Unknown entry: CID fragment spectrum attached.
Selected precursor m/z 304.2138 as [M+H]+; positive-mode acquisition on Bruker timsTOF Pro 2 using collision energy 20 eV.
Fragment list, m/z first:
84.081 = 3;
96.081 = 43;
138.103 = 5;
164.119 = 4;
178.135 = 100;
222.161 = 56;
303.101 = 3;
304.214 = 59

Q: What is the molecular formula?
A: C16H25N5O
Q: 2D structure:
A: CC(C)(C)c1nc(CN2CCCC2Cn2cc(C)cn2)no1
